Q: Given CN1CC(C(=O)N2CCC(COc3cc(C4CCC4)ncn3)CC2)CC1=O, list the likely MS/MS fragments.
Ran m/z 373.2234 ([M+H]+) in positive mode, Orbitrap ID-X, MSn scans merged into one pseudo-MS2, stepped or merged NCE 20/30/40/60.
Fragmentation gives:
MINOR (below 5%): 42.0338 [C2H4N+],44.0494 [C2H6N+],69.0697 [C5H9+],96.0443 [C5H6NO+] | MODERATE (5-30%): 41.0386 [C3H5+],70.0650 [C4H8N+],98.0601 [C5H8NO+],123.0552 [C6H7N2O+],151.0865 [C8H11N2O+],373.2232 [C20H29N4O3+] | MAJOR (above 30% of base peak): 98.0963 [C6H12N+],223.1442 [C12H19N2O2+]
